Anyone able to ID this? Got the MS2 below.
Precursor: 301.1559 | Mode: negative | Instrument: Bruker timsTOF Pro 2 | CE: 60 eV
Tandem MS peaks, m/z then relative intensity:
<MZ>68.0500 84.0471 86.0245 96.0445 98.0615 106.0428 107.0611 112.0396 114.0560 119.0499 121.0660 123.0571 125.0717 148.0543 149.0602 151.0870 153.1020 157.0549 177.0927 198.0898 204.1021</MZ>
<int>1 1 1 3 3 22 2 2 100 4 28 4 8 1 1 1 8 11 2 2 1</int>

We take [M-H]-, so the intact neutral weighs 301.1559 + 1.0073 = 302.1632 Da.
There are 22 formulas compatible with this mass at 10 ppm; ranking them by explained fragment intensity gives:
C17H22N2O3 +0.4 ppm, 99%
C12H23ClN6O +3.3 ppm, 99%
C14H23FN2O4 -3.3 ppm, 99%
C13H18N8O +9.3 ppm, 99%
Both C17H22N2O3 and C13H18N8O annotate the same product ions, yet the formula is C17H22N2O3 (+0.4 ppm, RDBE 8).
Candidate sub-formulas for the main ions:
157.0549 C10H7NO-, loss of C7H14NO2
153.1020 C8H13N2O-, loss of C9H8O2
125.0717 C6H9N2O-, loss of C11H12O2
123.0571 C6H7N2O-, loss of C11H14O2
121.0660 C8H9O-, loss of C9H12N2O2
119.0499 C8H7O-, loss of C9H14N2O2
106.0428 C7H6O-, loss of C10H15N2O2
98.0615 C5H8NO-, loss of C12H13NO2
96.0445 C5H6NO-, loss of C12H15NO2
Observed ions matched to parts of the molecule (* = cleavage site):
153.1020 *N1CCCC1C(=O)NC1CC1
121.0660 *c1cc(CC)ccc1O
119.0499 *c1cc(CC)ccc1O
106.0428 *Cc1ccc(O)c(*)c1
Confirmed: C1CC1NC(=O)C1CCCN1C(=O)c1cc(CC)ccc1O (C17H22N2O3).
